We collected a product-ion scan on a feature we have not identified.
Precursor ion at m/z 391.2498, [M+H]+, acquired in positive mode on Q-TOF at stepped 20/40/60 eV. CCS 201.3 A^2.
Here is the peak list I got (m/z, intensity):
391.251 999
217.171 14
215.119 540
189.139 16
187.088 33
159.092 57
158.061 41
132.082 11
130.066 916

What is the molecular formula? C24H30N4O. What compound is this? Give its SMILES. Cc1cccc(N2CCN(CCCNC(=O)Cc3c[nH]c4ccccc34)CC2)c1. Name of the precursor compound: 2-(1H-indol-3-yl)-N-{3-[4-(3-methylphenyl)piperazin-1-yl]propyl}acetamide.
